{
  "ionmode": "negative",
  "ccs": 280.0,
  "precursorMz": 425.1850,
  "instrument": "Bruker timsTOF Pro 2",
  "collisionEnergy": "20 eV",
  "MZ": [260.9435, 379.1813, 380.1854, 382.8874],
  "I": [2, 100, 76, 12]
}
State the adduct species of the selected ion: [M+HCOO]-
Theoretical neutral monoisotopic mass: 380.1882
Annotated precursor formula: C19H29N4O5S-
Interpreted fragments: 380.1854 C18H28N4O3S-; 379.1813 C18H27N4O3S-
Fragment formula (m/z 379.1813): C18H27N4O3S-
Can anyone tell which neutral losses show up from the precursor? CH2O2 (formic acid from the adduct) to 379.1813
Give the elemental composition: C18H28N4O3S
Double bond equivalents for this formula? 7
Identify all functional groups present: amide; sulfonamide; pyridine; piperidine
Write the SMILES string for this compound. CCCC(=O)NC1CCCN(c2ccc(S(=O)(=O)NCC3CC3)cn2)C1
